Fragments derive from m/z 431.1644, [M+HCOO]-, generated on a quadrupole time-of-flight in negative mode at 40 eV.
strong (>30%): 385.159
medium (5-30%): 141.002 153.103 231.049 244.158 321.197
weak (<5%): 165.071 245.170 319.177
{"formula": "C21H26N2O3S", "smiles": "CC1CCCN(C(=O)c2cccc(CS(=O)(=O)c3ccccc3)c2)C1CN"}
